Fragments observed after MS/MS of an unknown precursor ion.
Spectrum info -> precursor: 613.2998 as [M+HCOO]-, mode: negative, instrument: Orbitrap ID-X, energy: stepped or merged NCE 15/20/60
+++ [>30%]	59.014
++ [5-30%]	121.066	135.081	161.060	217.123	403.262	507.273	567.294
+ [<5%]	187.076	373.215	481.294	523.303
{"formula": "C33H44O8", "smiles": "CC(=O)OC1CC2(C)C(CCC3C4(C)C=CC(=O)C(C)C4C(OC(C)=O)C(=O)C32C)C1=C(CCC=C(C)C)C(=O)O", "name": "helvolic acid", "main_family": "Trichocomaceae"}
